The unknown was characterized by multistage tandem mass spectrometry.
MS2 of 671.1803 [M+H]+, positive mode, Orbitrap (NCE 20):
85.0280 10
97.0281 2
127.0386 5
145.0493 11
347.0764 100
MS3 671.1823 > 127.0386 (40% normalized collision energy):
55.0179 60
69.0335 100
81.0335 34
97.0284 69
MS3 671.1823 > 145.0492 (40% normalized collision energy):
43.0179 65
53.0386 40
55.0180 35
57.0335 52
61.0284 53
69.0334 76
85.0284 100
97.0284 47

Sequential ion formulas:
C29H35O18+ -(C23H28O15)-> C6H7O3+
C29H35O18+ -(C23H26O14)-> C6H9O4+
FORMULA	C29H34O18
NP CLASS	Shikimates and Phenylpropanoids; Flavonoids; Flavonols
SMILES	COc1cc(-c2oc3cc(O)c(OC)c(O)c3c(=O)c2OC2OC(COC3OC(CO)C(O)C(O)C3O)C(O)C(O)C2O)ccc1O
NAME	Spinacetin 3-gentiobioside
MAIN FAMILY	Chenopodiaceae
